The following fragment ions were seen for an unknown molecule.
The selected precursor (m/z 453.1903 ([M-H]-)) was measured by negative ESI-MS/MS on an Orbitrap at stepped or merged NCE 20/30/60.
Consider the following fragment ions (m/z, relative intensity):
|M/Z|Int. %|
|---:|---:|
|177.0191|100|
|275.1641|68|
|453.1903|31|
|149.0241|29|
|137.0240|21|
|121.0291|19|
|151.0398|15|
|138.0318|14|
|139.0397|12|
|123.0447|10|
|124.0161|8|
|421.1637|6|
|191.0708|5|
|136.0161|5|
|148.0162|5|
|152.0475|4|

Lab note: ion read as [M-H]-, so M = 453.1903 + 1.0073 = 454.1976 Da.
Candidate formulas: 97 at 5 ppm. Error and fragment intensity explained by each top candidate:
C18H33F2N4O3PS -0.7 ppm, 100%
C19H33ClF2N4O2S -1.1 ppm, 100%
C20H31N4O6P -1.2 ppm, 100%
C21H31ClN4O5 -1.6 ppm, 100%
C26H30O7 -3.5 ppm, 100%
Tie-break: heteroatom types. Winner C26H30O7 (-3.5 ppm, RDBE 12); runner-up C20H31N4O6P needs more element kinds.
Product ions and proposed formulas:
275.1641 C17H23O3-, loss of C9H6O4
177.0191 C9H5O4-, loss of C17H24O3
151.0398 C8H7O3-, loss of C18H22O4
149.0241 C8H5O3-, loss of C18H24O4
138.0318 C7H6O3-, loss of C19H23O4
137.0240 C7H5O3-, loss of C19H24O4
121.0291 C7H5O2-, loss of C19H24O5
Identity: Kushenol I, C26H30O7, structure C=C(C)C(CC=C(C)C)Cc1c(O)cc(OC)c2c1OC(c1ccc(O)cc1O)C(O)C2=O.
Which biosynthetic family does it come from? Shikimates and Phenylpropanoids / Flavonoids / Dihydroflavonols
Which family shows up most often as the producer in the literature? Fabaceae
